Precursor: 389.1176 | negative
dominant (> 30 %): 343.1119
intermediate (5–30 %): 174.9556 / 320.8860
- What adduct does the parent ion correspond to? [M+HCOO]-
- Which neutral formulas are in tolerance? C18H20N2O3S (-0.2 ppm), C10H16N8O6 (+0.3 ppm), C10H22ClFN6O2S (-1.0 ppm), C10H24N4O5S2 (+1.7 ppm), C19H13FN6 (+2.4 ppm); 43 CHNOPSFCl formulas within 5 ppm
- Neutral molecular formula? C18H20N2O3S
- What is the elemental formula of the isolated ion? C19H21N2O5S-
- Anyone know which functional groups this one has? amide, sulfonamide, benzene ring
- SMILES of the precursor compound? N1(C(C)=O)CCc2cc(S(=O)(=O)NC(C)c3ccccc3)ccc21
- Instrument: Orbitrap ID-X
- CE: NCE 15%
